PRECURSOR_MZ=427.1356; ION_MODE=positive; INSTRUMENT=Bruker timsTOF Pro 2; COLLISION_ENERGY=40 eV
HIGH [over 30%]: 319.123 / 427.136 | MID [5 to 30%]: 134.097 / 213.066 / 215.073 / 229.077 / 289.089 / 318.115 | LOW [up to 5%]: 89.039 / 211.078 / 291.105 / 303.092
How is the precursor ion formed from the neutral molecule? [M+H]+. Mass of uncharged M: 426.1274. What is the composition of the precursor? C20H20FN6O2S+. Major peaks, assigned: 318.115 C18H13FN5+, 215.073 C11H8FN4+, 89.039 C7H5+. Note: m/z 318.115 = C18H13FN5+. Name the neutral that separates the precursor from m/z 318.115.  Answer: C2H7NO2S. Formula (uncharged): C20H19FN6O2S. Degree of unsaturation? 14. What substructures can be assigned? sulfonamide; benzene ring; aryl fluoride. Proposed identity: N-ethyl-4-({[3-(3-fluorophenyl)-[1,2,4]triazolo[4,3-b]pyridazin-6-yl]amino}methyl)benzene-1-sulfonamide. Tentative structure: c1cc(S(=O)(=O)NCC)ccc1CNc1ccc2nnc(-c3cccc(F)c3)n2n1.
